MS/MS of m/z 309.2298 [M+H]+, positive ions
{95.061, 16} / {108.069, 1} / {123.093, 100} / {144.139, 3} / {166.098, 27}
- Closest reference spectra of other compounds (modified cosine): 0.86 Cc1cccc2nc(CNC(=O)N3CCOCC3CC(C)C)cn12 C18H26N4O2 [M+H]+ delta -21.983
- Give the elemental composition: C16H28N4O2
- Write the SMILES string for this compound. CCn1ccnc1C(C)NC(=O)N1CCCOC(C(C)C)C1
- Instrument: Bruker timsTOF Pro 2
- Which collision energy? 40 eV
